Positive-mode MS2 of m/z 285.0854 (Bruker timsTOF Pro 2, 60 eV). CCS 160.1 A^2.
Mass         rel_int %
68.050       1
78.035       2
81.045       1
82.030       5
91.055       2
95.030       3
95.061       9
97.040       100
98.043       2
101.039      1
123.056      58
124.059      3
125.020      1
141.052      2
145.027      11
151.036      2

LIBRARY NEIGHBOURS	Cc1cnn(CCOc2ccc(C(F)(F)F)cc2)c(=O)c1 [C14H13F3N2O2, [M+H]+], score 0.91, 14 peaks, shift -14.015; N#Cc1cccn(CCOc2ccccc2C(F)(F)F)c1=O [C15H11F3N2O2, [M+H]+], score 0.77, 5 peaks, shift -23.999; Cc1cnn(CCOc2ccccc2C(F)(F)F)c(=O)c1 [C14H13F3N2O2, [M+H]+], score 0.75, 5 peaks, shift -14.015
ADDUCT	[M+H]+
CANDIDATE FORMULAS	C10H21ClN2OS2 (-0.9 ppm), C13H11F3N2O2 (+3.0 ppm), C6H8F4N8O (+8.5 ppm), C9H18Cl2N4O2 (-9.0 ppm), C12H13FN2O5 (-9.6 ppm); 40 CHNOPSFCl formulas within 10 ppm
FORMULA	C13H11F3N2O2
FRAGMENTS	145.027 C7H4F3+
RDBE	8
SMILES	c1cc(OCCn2ncccc2=O)ccc1C(F)(F)F
